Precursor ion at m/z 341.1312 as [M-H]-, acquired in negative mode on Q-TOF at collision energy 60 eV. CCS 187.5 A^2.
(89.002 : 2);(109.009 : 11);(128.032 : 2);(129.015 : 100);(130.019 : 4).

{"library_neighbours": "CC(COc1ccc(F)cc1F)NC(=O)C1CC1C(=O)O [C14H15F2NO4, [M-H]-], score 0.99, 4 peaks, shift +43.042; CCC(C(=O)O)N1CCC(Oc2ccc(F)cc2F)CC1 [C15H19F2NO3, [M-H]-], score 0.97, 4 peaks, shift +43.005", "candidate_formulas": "C13H25Cl2FN4O (-1.4 ppm), C13H27ClN2O4S (+1.4 ppm), C16H20F2N2O4 (-1.9 ppm), C15H18N8S (+2.8 ppm), C12H24F2N4OS2 (+7.4 ppm); 66 CHNOPSFCl formulas within 10 ppm", "formula": "C16H20F2N2O4", "smiles": "CC(Oc1cccc(F)c1F)C(=O)N1CCN(C(C)C(=O)O)CC1"}
